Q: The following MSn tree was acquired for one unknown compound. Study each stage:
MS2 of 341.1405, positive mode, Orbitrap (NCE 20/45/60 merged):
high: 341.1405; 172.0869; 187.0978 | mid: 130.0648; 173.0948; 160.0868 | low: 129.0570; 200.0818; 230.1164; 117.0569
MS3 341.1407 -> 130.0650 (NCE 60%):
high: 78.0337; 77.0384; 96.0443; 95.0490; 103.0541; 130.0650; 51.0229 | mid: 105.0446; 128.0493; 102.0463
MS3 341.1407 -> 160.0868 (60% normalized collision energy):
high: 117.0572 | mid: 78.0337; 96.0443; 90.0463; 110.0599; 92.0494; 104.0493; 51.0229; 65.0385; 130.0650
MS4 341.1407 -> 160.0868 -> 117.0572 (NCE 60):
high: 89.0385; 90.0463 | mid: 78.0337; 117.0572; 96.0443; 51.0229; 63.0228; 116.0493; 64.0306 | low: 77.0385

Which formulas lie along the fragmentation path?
C18H18FN4O2+ -(C9H10FN3O2)-> C9H8N+
C18H18FN4O2+ -(C9H8FNO2)-> C9H10N3+ -(CH3N2)-> C8H7N+
Adduct	[M+H]+
Formula	C18H17FN4O2
Smiles	Cn1nc(-c2ccccn2)cc1CNC(=O)COc1ccccc1F
